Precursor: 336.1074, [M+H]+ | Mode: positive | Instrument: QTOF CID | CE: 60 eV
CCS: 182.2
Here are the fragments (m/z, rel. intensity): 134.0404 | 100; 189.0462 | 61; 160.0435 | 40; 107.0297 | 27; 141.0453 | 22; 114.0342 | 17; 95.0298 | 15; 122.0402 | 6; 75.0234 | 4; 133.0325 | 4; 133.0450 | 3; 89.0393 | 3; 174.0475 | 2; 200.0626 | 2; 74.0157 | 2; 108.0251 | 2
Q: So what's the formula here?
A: C15H12F3N5O
Q: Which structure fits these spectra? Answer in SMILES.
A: O=C(Nc1cnn(CC(F)F)c1)c1ccn(-c2ccccc2F)n1
